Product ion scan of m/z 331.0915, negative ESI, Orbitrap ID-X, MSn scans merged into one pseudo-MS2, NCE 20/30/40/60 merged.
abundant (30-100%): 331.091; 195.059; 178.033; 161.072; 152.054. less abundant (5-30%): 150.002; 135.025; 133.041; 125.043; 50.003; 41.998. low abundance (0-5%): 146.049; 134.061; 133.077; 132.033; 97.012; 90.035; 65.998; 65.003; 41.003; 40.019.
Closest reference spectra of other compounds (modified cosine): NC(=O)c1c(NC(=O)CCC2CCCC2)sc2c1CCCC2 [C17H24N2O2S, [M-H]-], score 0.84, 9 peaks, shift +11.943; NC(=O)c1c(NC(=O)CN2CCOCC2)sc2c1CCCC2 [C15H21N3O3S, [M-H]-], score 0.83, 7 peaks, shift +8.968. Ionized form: [M-H]-. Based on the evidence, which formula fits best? C17H17FN2O2S. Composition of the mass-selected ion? C17H16FN2O2S-. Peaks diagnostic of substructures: 41.998 = cyanate. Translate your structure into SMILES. NC(=O)c1c(NC(=O)Cc2ccc(F)cc2)sc2c1CCCC2.
